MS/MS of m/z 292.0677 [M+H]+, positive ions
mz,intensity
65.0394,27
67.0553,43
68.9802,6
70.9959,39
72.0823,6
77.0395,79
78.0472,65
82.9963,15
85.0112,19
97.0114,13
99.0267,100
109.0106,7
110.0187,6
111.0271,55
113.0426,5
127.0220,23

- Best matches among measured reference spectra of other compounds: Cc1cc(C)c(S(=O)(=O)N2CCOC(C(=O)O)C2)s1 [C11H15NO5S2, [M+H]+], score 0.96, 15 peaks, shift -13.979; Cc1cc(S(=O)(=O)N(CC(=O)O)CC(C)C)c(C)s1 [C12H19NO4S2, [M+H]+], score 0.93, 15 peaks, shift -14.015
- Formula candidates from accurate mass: C11H17NO4S2 (+1.8 ppm), C13H19Cl2NS (-3.8 ppm), C11H18ClN3S2 (-9.1 ppm), C7H10F5N5S (+9.3 ppm); 45 CHNOPSFCl formulas within 10 ppm
- what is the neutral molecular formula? C11H17NO4S2
- Proposed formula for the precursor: C11H18NO4S2+
- What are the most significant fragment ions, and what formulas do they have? 111.0271 C6H7S+, 99.0267 C5H7S+, 97.0114 C5H5S+
- Structure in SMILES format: O=S(=O)(c1sc(C)cc1C)N(CC(=O)O)C(C)C
- Compound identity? 2-[N-(propan-2-yl)-3,5-dimethylthiophene-2-sulfonamido]acetic acid
- Instrument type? Bruker timsTOF Pro 2
- Collision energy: 60 eV
- CCS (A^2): 155.5
